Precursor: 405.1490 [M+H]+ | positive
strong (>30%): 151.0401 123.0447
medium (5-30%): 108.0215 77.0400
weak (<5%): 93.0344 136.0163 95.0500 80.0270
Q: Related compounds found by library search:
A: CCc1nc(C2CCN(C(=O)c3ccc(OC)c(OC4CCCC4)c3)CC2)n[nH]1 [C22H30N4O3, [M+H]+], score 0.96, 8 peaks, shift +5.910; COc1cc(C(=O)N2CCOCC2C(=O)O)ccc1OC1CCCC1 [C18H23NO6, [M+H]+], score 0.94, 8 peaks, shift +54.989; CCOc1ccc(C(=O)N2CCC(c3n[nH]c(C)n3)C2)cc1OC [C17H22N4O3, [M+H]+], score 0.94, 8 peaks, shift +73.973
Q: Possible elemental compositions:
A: C14H23F3N2O8 (+2.7 ppm), C20H24N2O5S (+2.8 ppm), C23H21ClN4O (+3.3 ppm), C13H24F4N6S2 (-5.6 ppm), C20H27ClF2O2S (+7.1 ppm); 162 CHNOPSFCl formulas within 10 ppm
Q: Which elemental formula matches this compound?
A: C20H24N2O5S
Q: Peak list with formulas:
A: 151.0401 C8H7O3+; 123.0447 C7H7O2+; 77.0400 C6H5+
Q: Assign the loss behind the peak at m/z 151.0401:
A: C12H18N2O2S
Q: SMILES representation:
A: COC(=O)Cc1csc(N(C)C(=O)c2ccc(OC3CCCC3)c(OC)c2)n1
Q: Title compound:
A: methyl 2-{2-[N-methyl-4-(cyclopentyloxy)-3-methoxybenzamido]-1,3-thiazol-4-yl}acetate
Q: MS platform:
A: Bruker timsTOF Pro 2
Q: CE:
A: 60 eV
Q: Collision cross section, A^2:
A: 205.7
